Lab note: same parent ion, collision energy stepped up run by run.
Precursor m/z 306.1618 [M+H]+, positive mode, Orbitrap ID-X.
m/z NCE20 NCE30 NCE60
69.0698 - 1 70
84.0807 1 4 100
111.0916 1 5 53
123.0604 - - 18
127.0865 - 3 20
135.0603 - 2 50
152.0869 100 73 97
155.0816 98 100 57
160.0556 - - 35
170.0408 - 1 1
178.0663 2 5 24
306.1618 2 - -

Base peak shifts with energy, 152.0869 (C9H11FN+) first, then 84.0807 (C5H10N+) at the top of the ramp.
fragments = 178.0663 C10H9FNO+, 160.0556 C10H7FN+, 155.0816 C7H11N2O2+, 152.0869 C9H11FN+, 135.0603 C9H8F+, 127.0865 C6H11N2O+, 123.0604 C8H8F+, 111.0916 C6H11N2+
formula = C16H20FN3O2
smiles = C1Cc2c(F)cccc2CN1C(=O)NC1CCCCNC1=O
